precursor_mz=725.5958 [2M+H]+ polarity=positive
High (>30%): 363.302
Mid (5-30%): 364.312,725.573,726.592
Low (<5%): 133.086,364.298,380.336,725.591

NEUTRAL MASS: 362.2933
FORMULA: C22H38N2O2
PRECURSOR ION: C44H77N4O4+
FRAGMENTS: 363.302 C22H39N2O2+
INSTRUMENT: Bruker timsTOF Pro 2
COLLISION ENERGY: 20 eV
CCS: 281.6
